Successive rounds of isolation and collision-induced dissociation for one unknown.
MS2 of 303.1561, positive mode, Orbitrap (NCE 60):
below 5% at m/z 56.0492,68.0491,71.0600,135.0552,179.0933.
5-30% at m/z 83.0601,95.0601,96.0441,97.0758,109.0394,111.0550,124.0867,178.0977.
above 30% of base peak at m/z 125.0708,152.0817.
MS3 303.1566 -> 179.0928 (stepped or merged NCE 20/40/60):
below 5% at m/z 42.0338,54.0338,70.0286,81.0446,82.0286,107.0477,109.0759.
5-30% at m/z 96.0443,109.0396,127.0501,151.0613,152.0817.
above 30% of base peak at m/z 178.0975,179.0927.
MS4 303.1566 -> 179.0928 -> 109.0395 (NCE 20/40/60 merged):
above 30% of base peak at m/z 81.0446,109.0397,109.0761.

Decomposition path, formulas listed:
C14H19N6O2+ -(C6H8N2O)-> C8H11N4O+ -(C3H6N2)-> C5H5N2O+
Which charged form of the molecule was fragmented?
[M+H]+
MolecularFormula:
C14H18N6O2
Propose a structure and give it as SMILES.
N1(c2nccc(OC)n2)CCN(c2nccn(C)c2=O)CC1
Molecule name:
3-[4-(4-methoxypyrimidin-2-yl)piperazin-1-yl]-1-methyl-1,2-dihydropyrazin-2-one
